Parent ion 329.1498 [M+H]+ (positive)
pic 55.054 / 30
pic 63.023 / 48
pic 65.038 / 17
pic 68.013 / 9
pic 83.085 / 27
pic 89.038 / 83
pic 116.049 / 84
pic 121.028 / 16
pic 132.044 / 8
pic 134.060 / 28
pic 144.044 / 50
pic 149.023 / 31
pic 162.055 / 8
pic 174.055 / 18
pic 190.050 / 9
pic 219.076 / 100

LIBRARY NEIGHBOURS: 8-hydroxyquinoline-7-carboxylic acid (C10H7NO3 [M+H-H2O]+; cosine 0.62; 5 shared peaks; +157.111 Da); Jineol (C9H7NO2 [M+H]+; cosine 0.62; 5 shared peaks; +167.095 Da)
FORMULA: C18H20N2O4
PRECURSOR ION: C18H21N2O4+
FRAGMENTS: 219.076 C11H11N2O3+; 116.049 C8H6N+; 89.038 C7H5+
GROUPS: amide; benzene ring
SMILES: O=C(CC1CCCC1)NCc1cc(-c2ccc3c(c2)OCO3)on1
INSTRUMENT: Orbitrap ID-X, MSn scans merged into one pseudo-MS2
COLLISION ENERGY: merged NCE 15/20/30/40/60
